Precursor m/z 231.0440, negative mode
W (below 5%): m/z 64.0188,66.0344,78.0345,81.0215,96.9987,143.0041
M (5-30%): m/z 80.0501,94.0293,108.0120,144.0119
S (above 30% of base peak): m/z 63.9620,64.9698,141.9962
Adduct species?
[M-H]-
Monoisotopic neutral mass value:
232.0518
Write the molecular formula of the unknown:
C8H12N2O4S
Write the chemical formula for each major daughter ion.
144.0119 C5H6NO2S-, 141.9962 C5H4NO2S-, 108.0120 C2H6NO2S-, 96.9987 C4H3NS-, 94.0293 C5H4NO-, 80.0501 C5H6N-, 64.9698 HO2S-, 63.9620 O2S-
Propose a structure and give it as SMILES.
CN(C)S(=O)(=O)c1cc(C(=O)O)n(C)c1
Instrument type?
Orbitrap ID-X
Which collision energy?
60% (normalized)
